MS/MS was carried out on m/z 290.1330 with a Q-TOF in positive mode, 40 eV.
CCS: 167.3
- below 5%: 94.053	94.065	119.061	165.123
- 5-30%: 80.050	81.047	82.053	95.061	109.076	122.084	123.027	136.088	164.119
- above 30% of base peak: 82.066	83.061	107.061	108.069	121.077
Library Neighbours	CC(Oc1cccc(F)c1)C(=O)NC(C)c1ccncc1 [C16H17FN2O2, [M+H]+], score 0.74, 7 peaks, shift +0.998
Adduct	[M+H]+
Formula	C15H19N3OS
Fragments	121.077 C7H9N2+; 108.069 C6H8N2+; 107.061 C6H7N2+; 83.061 C4H7N2+; 82.066 C5H8N+
Smiles	c1(C)cnn(C2CN(CCS(=O)c3ccccc3)C2)c1
